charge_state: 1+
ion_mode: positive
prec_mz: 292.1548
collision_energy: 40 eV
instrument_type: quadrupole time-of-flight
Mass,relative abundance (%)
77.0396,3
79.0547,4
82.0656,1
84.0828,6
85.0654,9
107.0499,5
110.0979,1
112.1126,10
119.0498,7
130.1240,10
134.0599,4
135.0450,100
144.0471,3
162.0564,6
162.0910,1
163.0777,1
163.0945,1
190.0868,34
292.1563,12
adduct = [M+H]+
formula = C16H21NO4
groups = carboxylic acid; amide; benzene ring
smiles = C(C(=O)N(CC)C1CCCOC1)c1cccc(C(=O)O)c1
